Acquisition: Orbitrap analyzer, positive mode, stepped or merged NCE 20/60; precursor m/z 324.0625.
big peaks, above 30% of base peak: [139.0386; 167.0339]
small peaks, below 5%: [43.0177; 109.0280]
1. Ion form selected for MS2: [M+H]+
2. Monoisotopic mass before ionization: 323.0561
3. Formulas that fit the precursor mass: C12H16F2NO3PS (-1.3 ppm), C16H15ClFNOS (+1.6 ppm), C19H8F3NO (-1.8 ppm), C15H14ClNO5 (-2.6 ppm), C7H16Cl2FN5O4 (-3.4 ppm); 37 CHNOPSFCl formulas within 5 ppm
4. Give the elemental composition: C15H14ClNO5
5. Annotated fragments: 167.0339 C8H7O4+; 139.0386 C7H7O3+; 109.0280 C6H5O2+; 43.0177 C2H3O+
6. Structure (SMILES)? COc1ccc(Cl)cc1NC(=O)COc1c(C)occc1=O
